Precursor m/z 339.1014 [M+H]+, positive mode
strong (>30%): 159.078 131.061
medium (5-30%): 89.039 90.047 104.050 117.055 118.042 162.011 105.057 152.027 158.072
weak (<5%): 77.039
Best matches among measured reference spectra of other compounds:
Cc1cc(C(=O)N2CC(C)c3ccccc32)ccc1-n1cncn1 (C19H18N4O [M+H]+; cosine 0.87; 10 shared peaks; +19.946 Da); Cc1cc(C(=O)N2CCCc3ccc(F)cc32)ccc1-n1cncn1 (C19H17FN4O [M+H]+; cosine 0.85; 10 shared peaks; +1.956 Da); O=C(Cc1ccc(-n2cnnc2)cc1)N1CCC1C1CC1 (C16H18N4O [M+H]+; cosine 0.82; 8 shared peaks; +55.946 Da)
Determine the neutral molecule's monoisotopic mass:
338.0934
Candidate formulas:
C15H16ClFN4O2 (-1.4 ppm), C18H15ClN4O (+2.0 ppm), C8H13ClF2N10O (+3.2 ppm), C14H23ClO5S (-4.0 ppm), C15H18F4O2S (-6.6 ppm); 93 CHNOPSFCl formulas within 10 ppm
What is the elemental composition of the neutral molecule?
C18H15ClN4O
Groups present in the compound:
amide; benzene ring; aryl chloride
Which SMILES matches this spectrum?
Cc1cc(C(=O)N2CCc3c(Cl)cccc32)ccc1-n1cncn1
Instrument:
Bruker timsTOF Pro 2
Collision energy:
60 eV
CCS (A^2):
193.3
